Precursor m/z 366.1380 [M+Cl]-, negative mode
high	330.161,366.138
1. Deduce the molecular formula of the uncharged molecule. C18H22FN3O2
2. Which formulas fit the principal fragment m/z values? 330.161 C18H21FN3O2-
3. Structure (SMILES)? CC(C)NC(=O)C1CC(=O)N(CCc2c[nH]c3ccc(F)cc23)C1
4. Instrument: Orbitrap ID-X
5. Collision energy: NCE 20%
